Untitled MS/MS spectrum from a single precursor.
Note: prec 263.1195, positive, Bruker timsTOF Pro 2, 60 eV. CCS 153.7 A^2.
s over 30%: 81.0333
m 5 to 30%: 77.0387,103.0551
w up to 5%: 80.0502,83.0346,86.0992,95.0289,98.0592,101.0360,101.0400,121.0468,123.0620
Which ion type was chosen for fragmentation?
[M+H]+
Neutral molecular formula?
C14H15FN2O2
Give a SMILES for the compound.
O=C(NCCc1ccccc1F)NCc1ccco1
